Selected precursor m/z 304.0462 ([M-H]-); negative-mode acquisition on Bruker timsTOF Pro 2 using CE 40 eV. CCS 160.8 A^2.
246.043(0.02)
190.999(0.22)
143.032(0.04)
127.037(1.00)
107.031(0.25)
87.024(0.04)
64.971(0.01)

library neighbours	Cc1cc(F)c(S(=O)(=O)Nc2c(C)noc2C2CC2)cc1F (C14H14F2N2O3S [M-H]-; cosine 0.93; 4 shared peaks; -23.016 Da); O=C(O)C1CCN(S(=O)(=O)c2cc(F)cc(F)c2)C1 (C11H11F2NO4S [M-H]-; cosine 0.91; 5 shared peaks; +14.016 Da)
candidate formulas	C12H13F2NO4S (+0.5 ppm), C8H12F4N3O3P (-5.8 ppm), C12H16FNO3S2 (-6.8 ppm), C10H7N7O5 (+8.6 ppm), C11H16Cl2F3NO (-8.6 ppm); 58 CHNOPSFCl formulas within 10 ppm
formula	C12H13F2NO4S
precursor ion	C12H12F2NO4S-
fragments	190.999 C7H5F2O2S-; 127.037 C7H5F2-; 87.024 C7H3-
groups	carboxylic acid; sulfonamide; benzene ring
smiles	C=CCN(CC(=O)O)S(=O)(=O)c1cccc(C(F)F)c1
